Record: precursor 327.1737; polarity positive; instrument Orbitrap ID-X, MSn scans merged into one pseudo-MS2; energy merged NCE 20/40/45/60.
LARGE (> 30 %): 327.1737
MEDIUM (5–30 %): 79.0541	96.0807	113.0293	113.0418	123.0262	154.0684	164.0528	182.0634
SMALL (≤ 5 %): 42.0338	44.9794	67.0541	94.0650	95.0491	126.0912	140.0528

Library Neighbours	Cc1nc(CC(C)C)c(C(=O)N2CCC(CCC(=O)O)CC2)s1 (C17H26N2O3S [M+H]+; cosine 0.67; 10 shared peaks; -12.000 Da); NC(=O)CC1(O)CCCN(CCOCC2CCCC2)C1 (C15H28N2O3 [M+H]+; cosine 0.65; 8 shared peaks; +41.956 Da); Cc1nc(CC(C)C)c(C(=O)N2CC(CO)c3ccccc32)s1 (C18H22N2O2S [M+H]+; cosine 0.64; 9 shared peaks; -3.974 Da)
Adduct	[M+H]+
Neutral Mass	326.1664
Candidate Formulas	C16H26N2O3S (0.0 ppm), C14H28FO5P (+1.8 ppm), C11H27ClN6OS (+2.7 ppm), C9H20F6N6 (+3.2 ppm), C11H21F3N6O2 (-4.2 ppm); 19 CHNOPSFCl formulas within 5 ppm
Formula	C16H26N2O3S
Smiles	COCC1(O)CCN(C(=O)c2sc(C)nc2CC(C)C)CC1
